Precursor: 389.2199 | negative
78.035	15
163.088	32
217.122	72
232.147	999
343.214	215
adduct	[M+HCOO]-
formula	C19H28N4O2
fragments	343.214 C19H27N4O2-, 232.147 C13H18N3O-, 163.088 C9H11N2O-
smiles	CC(NC(=O)C1CCCN(C(=O)NC2CCCC2)C1)c1ccncc1
instrument	Bruker timsTOF Pro 2
collision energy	20/40/60 eV combined
ccs	197.3
